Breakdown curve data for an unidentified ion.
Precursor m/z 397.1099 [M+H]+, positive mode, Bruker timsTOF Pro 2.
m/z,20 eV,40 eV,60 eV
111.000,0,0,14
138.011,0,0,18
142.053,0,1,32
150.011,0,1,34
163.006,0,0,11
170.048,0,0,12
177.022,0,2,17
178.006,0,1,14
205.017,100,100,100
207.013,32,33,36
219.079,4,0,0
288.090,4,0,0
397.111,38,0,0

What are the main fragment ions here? 205.017 C10H6ClN2O+; 177.022 C9H6ClN2+; 111.000 C6H4Cl+. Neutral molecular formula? C17H21ClN4O3S. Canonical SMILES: CCS(=O)(=O)NC1CCN(C(=O)c2cnn(-c3ccc(Cl)cc3)c2)CC1.
